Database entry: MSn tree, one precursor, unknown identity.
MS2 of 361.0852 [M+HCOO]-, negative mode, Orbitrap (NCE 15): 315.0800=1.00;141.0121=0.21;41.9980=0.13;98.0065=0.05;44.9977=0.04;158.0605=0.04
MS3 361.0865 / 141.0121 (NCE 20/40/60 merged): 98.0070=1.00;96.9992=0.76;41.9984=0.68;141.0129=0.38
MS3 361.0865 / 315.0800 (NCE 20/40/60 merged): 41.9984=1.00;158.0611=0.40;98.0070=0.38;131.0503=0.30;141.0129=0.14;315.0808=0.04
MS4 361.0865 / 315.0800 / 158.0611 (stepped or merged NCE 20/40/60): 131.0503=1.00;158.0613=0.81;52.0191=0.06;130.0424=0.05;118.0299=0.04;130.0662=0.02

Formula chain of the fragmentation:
C17H17N2O5S-, minus C12H12O4 gives C5H5N2OS-
C17H17N2O5S-, minus CH2O2 gives C16H15N2O3S-, minus C6H7NO2S gives C10H8NO-
formula: C16H16N2O3S
smiles: COC(CNC(=O)Nc1cccs1)c1cc2ccccc2o1
